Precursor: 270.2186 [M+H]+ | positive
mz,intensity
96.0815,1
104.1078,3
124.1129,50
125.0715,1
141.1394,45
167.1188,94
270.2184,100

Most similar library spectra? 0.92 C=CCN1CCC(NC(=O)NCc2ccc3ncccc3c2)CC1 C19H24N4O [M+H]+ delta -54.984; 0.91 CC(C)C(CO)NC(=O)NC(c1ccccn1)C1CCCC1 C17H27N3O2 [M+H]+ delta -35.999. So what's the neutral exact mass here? 269.2103. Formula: C14H27N3O2. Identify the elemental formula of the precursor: C14H28N3O2+. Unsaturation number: 3. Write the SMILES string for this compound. C=CCN1CCC(NC(=O)NC(CO)C(C)C)CC1. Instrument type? Bruker timsTOF Pro 2. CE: 20 eV. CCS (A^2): 166.0.
